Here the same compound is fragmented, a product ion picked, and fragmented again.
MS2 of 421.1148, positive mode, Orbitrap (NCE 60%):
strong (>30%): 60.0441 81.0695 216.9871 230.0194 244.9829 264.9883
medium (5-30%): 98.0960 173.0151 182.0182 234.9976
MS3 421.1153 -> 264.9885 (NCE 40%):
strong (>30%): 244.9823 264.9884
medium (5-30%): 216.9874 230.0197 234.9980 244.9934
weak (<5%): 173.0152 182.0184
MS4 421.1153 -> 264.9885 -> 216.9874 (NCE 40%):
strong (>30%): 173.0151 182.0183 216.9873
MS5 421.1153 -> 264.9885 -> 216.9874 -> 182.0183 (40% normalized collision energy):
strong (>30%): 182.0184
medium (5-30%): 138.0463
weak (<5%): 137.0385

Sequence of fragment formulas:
C21H23ClFN2O2S+ -(C8H16N2O)-> C13H7ClFOS+ -(CHFO)-> C12H6ClS+ -(Cl)-> C12H6S+
- Determine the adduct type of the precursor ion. [M+H]+
- Predicted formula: C21H22ClFN2O2S
- Compound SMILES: CC(=O)NC1CCC(NC(=O)c2c(F)cccc2Sc2ccc(Cl)cc2)CC1
